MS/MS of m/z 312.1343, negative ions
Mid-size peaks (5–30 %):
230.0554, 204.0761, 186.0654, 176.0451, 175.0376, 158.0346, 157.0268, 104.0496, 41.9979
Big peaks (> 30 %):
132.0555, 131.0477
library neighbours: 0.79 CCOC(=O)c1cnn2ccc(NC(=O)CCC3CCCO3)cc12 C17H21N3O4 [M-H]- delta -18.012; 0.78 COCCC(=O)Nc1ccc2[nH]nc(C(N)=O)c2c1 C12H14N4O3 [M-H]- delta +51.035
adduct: [M-H]-
neutral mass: 313.1426
formula: C17H19N3O3
fragments: 132.0555 C7H6N3-, 131.0477 C7H5N3-, 41.9979 CNO-
groups: ester, amide, pyridine, pyrazole
smiles: CCOC(=O)c1cnn2ccc(NC(=O)C3CC=CCC3)cc12
instrument: Orbitrap ID-X
collision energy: 60% (normalized)
